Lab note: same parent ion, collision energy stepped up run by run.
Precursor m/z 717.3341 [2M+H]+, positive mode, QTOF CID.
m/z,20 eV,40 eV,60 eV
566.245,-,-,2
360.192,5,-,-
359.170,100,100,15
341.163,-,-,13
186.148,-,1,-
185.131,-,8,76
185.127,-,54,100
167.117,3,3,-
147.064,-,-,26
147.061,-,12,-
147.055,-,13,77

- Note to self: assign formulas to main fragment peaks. 147.055 C8H7N2O+
- Proposed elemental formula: C18H22N4O4
- Connectivity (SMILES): CNC(=O)C12CCOCC1CN(C(=O)Cn1c(=O)[nH]c3ccccc31)C2
